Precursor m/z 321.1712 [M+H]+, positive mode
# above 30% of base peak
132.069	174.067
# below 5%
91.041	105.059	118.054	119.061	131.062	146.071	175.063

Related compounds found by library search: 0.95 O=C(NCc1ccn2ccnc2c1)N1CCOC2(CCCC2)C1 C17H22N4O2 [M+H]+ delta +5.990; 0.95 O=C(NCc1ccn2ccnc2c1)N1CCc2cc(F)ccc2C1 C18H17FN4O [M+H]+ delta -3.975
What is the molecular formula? C19H20N4O
Determine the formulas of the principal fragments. 174.067 C9H8N3O+; 132.069 C8H8N2+; 131.062 C8H7N2+
Which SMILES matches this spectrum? CC1Cc2ccccc2CN1C(=O)NCc1ccn2ccnc2c1
Instrument: Bruker timsTOF Pro 2
CE: 60 eV
Collision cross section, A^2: 266.2
